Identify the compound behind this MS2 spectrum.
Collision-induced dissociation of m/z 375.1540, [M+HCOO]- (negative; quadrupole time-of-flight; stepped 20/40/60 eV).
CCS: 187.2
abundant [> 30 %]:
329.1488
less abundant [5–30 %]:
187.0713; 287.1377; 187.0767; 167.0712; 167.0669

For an [M+HCOO]- ion, the uncharged species has mass 375.1540 - 44.9982 = 330.1558 Da.
Within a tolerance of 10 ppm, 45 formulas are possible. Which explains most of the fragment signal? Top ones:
C17H25F2O2P -0.7 ppm, 100%
C16H21F3N2O2 +0.9 ppm, 100%
C14H18N8O2 +1.6 ppm, 100%
C18H22N2O4 -6.5 ppm, 100%
No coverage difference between C16H21F3N2O2 and C14H18N8O2 was observed; formula = C16H21F3N2O2 (+0.9 ppm, RDBE 6).
How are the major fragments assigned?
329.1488 C16H20F3N2O2-, loss of formic acid from the adduct (CH2O2)
287.1377 C14H18F3N2O-, loss of C3H4O3
167.0669 C10H9F2-, loss of C7H13FN2O4
Give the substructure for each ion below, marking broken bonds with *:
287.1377 *N(C)CC(=O)NCC(C)(C)c1cccc(C(F)(F)F)c1
ID: CC(=O)N(C)CC(=O)NCC(C)(C)c1cccc(C(F)(F)F)c1  FORMULA: C16H21F3N2O2
